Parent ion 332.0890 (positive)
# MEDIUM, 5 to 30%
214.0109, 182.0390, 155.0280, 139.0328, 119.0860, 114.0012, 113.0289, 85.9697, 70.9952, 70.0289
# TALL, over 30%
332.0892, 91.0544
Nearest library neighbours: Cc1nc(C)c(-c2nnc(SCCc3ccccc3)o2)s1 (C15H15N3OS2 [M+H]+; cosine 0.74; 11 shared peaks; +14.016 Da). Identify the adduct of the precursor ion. [M+H]+. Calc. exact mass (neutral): 331.0813. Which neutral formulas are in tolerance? C16H17N3OS2 (+1.3 ppm), C15H22ClNOS2 (-4.3 ppm), C10H13F4N3O5 (+7.8 ppm); 72 CHNOPSFCl formulas within 10 ppm. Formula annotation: C16H17N3OS2. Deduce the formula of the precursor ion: C16H18N3OS2+. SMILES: Cc1nc(C)c(-c2nnc(SCCCc3ccccc3)o2)s1. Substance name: 2-(2,4-dimethyl-1,3-thiazol-5-yl)-5-[(3-phenylpropyl)sulfanyl]-1,3,4-oxadiazole. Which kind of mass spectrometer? Bruker timsTOF Pro 2. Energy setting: stepped 20/40/60 eV. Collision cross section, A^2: 185.3.
